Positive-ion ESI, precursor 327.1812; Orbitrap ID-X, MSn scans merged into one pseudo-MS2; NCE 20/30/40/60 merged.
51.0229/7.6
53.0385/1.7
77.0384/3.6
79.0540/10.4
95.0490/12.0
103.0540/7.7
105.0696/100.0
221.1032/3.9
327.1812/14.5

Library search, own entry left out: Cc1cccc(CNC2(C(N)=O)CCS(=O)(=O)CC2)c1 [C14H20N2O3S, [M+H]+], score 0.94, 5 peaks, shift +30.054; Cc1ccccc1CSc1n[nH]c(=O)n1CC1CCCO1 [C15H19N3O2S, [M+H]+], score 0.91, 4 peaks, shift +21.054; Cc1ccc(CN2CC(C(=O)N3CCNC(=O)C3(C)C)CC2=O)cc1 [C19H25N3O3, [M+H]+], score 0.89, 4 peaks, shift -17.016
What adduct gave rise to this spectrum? [M+H]+
Uncharged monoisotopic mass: 326.1743
Candidate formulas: C10H26N6O4S (+0.9 ppm), C18H22N4O2 (-1.1 ppm), C10H24ClFN8O (-2.0 ppm); 17 CHNOPSFCl formulas within 5 ppm
Best-fit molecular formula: C18H22N4O2
Can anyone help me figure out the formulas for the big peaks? 221.1032 C10H13N4O2+; 105.0696 C8H9+; 103.0540 C8H7+; 79.0540 C6H7+; 51.0229 C4H3+
What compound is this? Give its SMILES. Cc1ccccc1CN(C)C(=O)c1ccnc(N2CCOCC2)n1
